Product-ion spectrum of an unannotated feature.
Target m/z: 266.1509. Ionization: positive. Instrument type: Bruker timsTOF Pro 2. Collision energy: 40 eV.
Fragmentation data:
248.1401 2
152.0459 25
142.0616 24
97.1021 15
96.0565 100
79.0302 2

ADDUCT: [M+H]+
FORMULA: C13H19N3O3
SMILES: CC1CCCC(C(=O)Nc2ccn(CC(=O)O)n2)C1
